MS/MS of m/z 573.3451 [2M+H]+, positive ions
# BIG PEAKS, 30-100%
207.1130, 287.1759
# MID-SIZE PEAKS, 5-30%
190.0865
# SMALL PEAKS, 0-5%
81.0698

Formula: C17H22N2O2
Smiles: CCCNC(=O)c1cccc(C(=O)NC2CC=CCC2)c1
Instrument: Bruker timsTOF Pro 2
Collision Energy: 40 eV
Ccs: 248.9
